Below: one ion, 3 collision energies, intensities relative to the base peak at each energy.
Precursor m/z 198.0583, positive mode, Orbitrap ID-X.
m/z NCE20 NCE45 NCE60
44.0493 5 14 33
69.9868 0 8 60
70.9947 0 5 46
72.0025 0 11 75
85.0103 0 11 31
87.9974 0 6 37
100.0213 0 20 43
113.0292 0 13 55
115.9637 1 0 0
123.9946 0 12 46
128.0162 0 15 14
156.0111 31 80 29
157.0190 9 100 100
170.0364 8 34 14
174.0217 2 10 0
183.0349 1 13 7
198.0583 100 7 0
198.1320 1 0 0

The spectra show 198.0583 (C9H12NO2S+) as the strongest signal at low energy, with 157.0190 (C6H7NO2S+) taking its place at high energy.
Name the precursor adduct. [M+H]+
Main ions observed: 183.0349 C8H9NO2S+; 157.0190 C6H7NO2S+; 156.0111 C6H6NO2S+; 128.0162 C5H6NOS+; 113.0292 C5H7NS+; 100.0213 C4H6NS+
Which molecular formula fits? C9H11NO2S
Can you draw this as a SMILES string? Cc1nc(CC2CC2)sc1C(=O)O
Assigned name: 2-(cyclopropylmethyl)-4-methyl-1,3-thiazole-5-carboxylic acid
